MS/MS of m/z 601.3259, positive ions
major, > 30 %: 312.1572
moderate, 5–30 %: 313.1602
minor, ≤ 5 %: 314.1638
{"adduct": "[2M+Na]+", "formula": "C17H23NO3", "fragments": "312.1572 C17H23NNaO3+", "instrument": "Bruker timsTOF Pro 2", "collision_energy": "stepped 20/40/60 eV", "ccs": "257.1"}
